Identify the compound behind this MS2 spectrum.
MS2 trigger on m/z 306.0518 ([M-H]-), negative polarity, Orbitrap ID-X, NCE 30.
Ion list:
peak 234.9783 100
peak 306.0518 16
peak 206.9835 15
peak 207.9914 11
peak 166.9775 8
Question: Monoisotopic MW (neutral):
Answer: 307.0602
Question: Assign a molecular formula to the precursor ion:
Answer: C11H11F3N3O2S-
Question: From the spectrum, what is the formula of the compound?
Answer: C11H12F3N3O2S
Question: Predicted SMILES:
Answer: O=C(CSc1nc(=O)cc(C(F)(F)F)[nH]1)N1CCCC1
